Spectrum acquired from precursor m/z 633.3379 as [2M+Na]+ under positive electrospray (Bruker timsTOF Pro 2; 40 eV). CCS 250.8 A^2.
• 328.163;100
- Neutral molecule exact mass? 305.1739
- Which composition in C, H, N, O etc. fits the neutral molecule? C16H23N3O3
